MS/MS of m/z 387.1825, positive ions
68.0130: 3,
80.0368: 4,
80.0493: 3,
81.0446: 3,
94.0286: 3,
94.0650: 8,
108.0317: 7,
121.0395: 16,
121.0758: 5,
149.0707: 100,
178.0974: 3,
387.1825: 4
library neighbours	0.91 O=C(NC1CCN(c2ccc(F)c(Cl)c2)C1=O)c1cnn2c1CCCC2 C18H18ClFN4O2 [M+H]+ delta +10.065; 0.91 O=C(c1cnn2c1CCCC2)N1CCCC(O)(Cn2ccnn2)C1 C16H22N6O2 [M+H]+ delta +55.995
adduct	[M+H]+
neutral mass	386.1754
formula	C20H23FN4O3
smiles	O=C(COc1ccccc1F)N1CCN(C(=O)c2cnn3c2CCCC3)CC1
instrument	Orbitrap ID-X, MSn scans merged into one pseudo-MS2
collision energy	merged NCE 20/30/40/60
